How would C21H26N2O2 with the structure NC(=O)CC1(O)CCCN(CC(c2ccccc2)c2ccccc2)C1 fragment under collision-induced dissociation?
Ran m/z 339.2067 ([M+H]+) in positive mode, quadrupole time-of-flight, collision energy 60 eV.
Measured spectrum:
intense:
103.055 [C8H7+], 165.071 [C13H9+], 166.078 [C13H10+]
moderate:
77.039 [C6H5+], 96.082 [C6H10N+], 141.071 [C11H9+], 153.071, 178.079 [C14H10+], 179.086 [C14H11+], 181.103 [C14H13+]
faint:
115.055 [C9H7+], 152.063
CCS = 182.2
